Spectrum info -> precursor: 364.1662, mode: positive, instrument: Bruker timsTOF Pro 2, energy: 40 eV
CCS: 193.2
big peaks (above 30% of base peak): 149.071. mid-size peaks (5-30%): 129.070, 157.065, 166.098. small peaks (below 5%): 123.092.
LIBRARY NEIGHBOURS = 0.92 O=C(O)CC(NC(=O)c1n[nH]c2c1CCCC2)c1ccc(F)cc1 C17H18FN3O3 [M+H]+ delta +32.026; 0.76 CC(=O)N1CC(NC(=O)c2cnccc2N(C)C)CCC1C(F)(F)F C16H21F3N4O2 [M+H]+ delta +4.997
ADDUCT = [M+H]+
FORMULA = C21H21N3O3
GROUPS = carboxylic acid, amide, benzene ring, pyrazole
SMILES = O=C(O)CC(NC(=O)c1cnn2c1CCCC2)c1ccc2ccccc2c1
